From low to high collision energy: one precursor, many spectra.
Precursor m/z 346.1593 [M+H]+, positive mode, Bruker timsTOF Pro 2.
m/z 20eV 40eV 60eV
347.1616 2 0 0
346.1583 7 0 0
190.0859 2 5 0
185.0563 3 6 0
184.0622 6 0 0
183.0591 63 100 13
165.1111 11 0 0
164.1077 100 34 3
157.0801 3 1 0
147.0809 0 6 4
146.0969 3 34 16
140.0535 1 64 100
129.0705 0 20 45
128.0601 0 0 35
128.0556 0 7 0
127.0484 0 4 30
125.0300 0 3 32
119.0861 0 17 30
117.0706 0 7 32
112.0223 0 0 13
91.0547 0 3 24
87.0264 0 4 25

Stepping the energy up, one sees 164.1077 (C10H14NO+) lose its lead to 140.0535 (C7H10NS+).
Q: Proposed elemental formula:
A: C18H23N3O2S
Q: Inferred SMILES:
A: CCc1cnc(CCNC(=O)N2CCc3ccccc3C2CO)s1
